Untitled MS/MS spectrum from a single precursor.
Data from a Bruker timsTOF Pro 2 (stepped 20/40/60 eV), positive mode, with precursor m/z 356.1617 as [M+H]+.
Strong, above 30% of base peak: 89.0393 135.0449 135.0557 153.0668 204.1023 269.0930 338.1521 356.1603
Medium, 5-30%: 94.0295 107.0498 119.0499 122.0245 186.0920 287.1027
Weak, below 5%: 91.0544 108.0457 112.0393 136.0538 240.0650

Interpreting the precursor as [M+H]+ gives M = 356.1617 - 1.0073, i.e. 355.1544 Da.
Within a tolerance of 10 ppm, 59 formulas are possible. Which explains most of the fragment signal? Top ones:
C12H21N9O2S +1.5 ppm, 98%
C19H21N3O4 +3.4 ppm, 100%
C14H22ClN7O2 +5.8 ppm, 100%
C13H22N7O3P +6.3 ppm, 100%
Parsimony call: C19H21N3O4 (+3.4 ppm, RDBE 11) beats C14H22ClN7O2, which covers the fragments equally but needs more heteroatom kinds.
Going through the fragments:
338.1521 C19H20N3O3+, loss of water (H2O)
269.0930 C15H13N2O3+, loss of C4H9NO
204.1023 C12H14NO2+, loss of C7H8N2O2
135.0449 C8H7O2+, loss of C11H15N3O2
89.0393 C7H5+, loss of C12H17N3O4
Fragment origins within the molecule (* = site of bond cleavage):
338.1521 *Cc1cccc(C(=O)N2CCC(Oc3ccnc(C(=O)NC)c3)C2)c1
204.1023 *C1CCN(C(=O)c2cccc(CO)c2)C1
135.0449 *C(=O)c1cccc(CO)c1
89.0393 *Cc1cccc(*)c1
The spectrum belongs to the C19H21N3O4 compound CNC(=O)c1cc(OC2CCN(C(=O)c3cccc(CO)c3)C2)ccn1.
A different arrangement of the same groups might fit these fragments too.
